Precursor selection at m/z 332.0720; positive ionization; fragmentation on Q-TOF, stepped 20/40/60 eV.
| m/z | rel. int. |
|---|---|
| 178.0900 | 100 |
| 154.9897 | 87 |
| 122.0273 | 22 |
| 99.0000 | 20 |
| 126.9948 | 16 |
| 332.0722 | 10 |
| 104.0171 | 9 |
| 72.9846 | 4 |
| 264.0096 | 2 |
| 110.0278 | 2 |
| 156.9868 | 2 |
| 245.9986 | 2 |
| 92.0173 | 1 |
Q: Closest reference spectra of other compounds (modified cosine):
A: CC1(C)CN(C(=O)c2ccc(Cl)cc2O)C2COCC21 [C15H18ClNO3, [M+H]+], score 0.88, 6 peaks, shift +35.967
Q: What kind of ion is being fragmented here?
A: [M+H]+
Q: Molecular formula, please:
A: C14H18ClNO4S
Q: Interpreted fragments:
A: 178.0900 C7H16NO2S+, 154.9897 C7H4ClO2+, 126.9948 C6H4ClO+, 122.0273 C3H8NO2S+, 104.0171 C3H6NOS+, 99.0000 C5H4Cl+
Q: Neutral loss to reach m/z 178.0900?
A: C7H3ClO2
Q: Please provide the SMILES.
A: CC1(C)CCN(C(=O)c2cc(Cl)ccc2O)CCS1(=O)=O
